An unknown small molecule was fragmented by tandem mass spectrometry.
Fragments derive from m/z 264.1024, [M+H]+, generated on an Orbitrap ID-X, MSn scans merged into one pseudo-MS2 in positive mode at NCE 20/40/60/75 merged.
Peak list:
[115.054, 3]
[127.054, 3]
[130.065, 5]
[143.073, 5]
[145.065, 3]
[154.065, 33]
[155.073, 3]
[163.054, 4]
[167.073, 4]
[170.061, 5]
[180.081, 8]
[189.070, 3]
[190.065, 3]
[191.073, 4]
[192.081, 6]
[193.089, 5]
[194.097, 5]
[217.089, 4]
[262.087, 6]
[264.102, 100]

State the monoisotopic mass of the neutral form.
263.0946
Formula, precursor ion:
C17H14NO2+
Fragment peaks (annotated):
217.089 C16H11N+, 155.073 C11H9N+, 154.065 C11H8N+, 130.065 C9H8N+
The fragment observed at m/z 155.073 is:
C11H9N+
What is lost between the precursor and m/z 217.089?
CH3O2
Proposed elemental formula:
C17H13NO2
Equivalents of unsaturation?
12
Groups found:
phenol, benzene ring, pyridine
Structure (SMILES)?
Oc1cc(O)cc(C=Cc2ccnc3ccccc23)c1
State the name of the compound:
RV01
